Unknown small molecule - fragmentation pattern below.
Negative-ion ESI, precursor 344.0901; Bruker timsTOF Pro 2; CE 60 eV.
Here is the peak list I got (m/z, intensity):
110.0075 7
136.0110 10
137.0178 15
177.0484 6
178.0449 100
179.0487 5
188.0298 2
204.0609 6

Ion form [M-H]-; neutral M computed as 344.0901 + 1.0073 = 345.0974.
With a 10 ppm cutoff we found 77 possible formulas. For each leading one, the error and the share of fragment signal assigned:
C11H18F3N3O4S +1.1 ppm, 100%
C17H19N3OS2 +1.2 ppm, 100%
C12H14F3N7S -2.8 ppm, 100%
C10H17F2N3O8 -2.9 ppm, 100%
The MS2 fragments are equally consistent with C17H19N3OS2 and with C12H14F3N7S; C17H19N3OS2 is the formula (+1.2 ppm, RDBE 10).
Subformula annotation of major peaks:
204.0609 C10H10N3S-, loss of C7H8OS
178.0449 C8H8N3S-, loss of C9H10OS
177.0484 C9H9N2S-, loss of C8H9NOS
Putative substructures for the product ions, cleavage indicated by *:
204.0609 *CCNc1nc(C)nc2scc(C)c12
178.0449 *Nc1nc(C)nc2scc(C)c12
Everything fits Cc1nc(NCCS(=O)Cc2ccccc2)c2c(C)csc2n1, a C17H19N3OS2 molecule.
